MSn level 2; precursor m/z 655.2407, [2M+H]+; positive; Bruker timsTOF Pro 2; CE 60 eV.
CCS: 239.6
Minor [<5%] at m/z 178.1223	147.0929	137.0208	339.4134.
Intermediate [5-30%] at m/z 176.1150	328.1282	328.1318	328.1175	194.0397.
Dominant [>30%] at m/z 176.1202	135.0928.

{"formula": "C16H17N5OS", "smiles": "c1cc(-c2noc(CN3CCc4c(ncn4C4CC4)C3)n2)cs1"}
